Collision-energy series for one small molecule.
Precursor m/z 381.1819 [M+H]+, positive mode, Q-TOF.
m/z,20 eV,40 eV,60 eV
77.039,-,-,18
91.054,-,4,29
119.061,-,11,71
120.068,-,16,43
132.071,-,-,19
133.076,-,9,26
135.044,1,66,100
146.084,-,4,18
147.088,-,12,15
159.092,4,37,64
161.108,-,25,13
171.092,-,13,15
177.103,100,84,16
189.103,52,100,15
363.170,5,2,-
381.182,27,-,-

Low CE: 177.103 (C10H13N2O+) most intense. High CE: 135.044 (C8H7O2+) most intense.
fragments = 189.103 C11H13N2O+; 177.103 C10H13N2O+; 171.092 C11H11N2+; 161.108 C10H13N2+; 159.092 C10H11N2+; 146.084 C9H10N2+; 135.044 C8H7O2+; 133.076 C8H9N2+
formula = C22H24N2O4
smiles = C1CCN(c2ccccc2NC(=O)COc2cccc3c2OC(C)(C)C3)C1=O
